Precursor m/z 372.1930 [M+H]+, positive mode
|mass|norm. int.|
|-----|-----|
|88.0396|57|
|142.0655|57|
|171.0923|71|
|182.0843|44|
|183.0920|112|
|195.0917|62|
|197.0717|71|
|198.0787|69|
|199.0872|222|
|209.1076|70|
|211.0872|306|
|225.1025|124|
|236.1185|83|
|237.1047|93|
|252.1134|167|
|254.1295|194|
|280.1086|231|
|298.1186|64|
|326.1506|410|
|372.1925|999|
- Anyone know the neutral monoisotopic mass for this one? 371.1845
- Possible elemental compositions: C17H26FN3O5 (+0.2 ppm), C13H31ClN5O3P (+1.1 ppm), C11H27FN7O4P (+3.0 ppm), C20H25N3O4 (+3.3 ppm); 58 CHNOPSFCl formulas within 10 ppm
- MolecularFormula: C20H25N3O4
- Which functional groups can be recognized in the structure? ester, carbamate, benzene ring, pyridine, piperazine
- Please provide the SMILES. CCOC(=O)c1c(N2CCN(C(=O)OCC)CC2)nc2ccccc2c1C
- Instrument: Bruker timsTOF Pro 2
- CE: 20/40/60 eV combined
- Collision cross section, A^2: 186.9
